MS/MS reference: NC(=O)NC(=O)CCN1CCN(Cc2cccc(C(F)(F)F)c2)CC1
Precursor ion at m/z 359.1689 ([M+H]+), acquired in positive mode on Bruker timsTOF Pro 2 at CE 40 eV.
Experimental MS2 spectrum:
70.0653 3 C4H8N+
97.0762 2 C5H9N2+
98.0843 5 C5H10N2+
99.0555 2 C4H7N2O+
99.0920 5 C5H11N2+
140.0592 3
141.0661 8 C6H9N2O2+
159.0423 44 C8H6F3+
214.0845 38 C11H11F3N+
245.1270 5 C12H16F3N2+
257.1266 100 C13H16F3N2+
342.1434 8 C16H19F3N3O2+
CCS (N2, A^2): 189.3
